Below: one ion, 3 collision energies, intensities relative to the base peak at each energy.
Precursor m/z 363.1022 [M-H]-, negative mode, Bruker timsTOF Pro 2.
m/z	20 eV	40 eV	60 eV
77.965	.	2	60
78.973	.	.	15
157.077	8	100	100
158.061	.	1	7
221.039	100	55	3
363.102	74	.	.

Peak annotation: 221.039 C10H9N2O2S-; 78.973 HNO2S-; 77.965 NO2S-. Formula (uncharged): C17H20N2O5S. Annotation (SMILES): Cc1ccc2cccnc2c1S(=O)(=O)NCC1(C(=O)O)CCOCC1. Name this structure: 4-[(7-methylquinoline-8-sulfonamido)methyl]oxane-4-carboxylic acid.
